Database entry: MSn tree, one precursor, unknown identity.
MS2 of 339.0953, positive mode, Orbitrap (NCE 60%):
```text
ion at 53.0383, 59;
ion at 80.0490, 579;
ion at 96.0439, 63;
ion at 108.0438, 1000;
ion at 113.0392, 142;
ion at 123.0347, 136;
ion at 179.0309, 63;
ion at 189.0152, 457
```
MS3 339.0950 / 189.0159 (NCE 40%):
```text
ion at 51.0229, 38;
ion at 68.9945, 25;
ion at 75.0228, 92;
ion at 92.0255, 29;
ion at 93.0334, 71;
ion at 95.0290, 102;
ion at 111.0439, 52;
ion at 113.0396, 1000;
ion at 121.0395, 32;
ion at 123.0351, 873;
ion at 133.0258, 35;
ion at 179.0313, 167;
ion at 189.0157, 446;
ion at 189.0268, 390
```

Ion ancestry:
C16H14F3N2O3+, minus C8H10N2O gives C8H4F3O2+
Question: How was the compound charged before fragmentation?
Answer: [M+H]+
Question: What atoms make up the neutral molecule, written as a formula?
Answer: C16H13F3N2O3
Question: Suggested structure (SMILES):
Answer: O=C(c1ccc(OC(F)(F)F)cc1)N1CCOc2ncccc2C1
